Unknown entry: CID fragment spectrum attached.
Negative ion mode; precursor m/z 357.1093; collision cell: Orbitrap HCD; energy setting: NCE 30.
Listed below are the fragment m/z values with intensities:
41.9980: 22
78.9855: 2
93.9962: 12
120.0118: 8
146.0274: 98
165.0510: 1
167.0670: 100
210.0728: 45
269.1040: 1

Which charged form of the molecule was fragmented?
[M-H]-
Empirical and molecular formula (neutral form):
C16H20F2N2O3S
Structure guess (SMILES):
CC1(c2ccc(F)c(F)c2)CC1C(=O)NC1CC(NS(C)(=O)=O)C1
